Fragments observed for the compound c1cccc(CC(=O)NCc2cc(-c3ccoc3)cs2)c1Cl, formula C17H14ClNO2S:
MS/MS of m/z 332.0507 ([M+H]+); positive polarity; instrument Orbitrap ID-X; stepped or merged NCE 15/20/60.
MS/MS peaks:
91.0538:12[C7H7+] 125.0150:7[C7H6Cl+] 134.0182:14[C8H6S+] 135.0260:46[C8H7S+] 163.0211:100[C9H7OS+] 182.0367:9[C9H9ClNO+]
